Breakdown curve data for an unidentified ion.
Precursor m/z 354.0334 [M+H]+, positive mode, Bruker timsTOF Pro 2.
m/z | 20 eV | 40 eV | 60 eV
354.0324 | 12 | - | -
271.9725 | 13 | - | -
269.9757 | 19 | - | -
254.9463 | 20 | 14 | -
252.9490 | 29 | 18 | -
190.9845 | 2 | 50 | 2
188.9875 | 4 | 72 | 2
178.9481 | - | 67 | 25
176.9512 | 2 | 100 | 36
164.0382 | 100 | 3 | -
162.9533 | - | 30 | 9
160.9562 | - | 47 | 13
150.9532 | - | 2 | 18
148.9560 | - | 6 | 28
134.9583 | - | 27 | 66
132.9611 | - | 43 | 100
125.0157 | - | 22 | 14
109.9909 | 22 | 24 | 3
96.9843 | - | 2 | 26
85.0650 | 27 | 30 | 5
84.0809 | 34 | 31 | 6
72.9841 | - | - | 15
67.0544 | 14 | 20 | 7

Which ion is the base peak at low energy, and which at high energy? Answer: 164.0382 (C5H10NO3S+) and 132.9611 (C5H3Cl2+), respectively.
Q: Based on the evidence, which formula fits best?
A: C13H17Cl2NO4S
Q: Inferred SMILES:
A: CCOc1cc(Cl)c(S(=O)(=O)NCC2CCCO2)cc1Cl
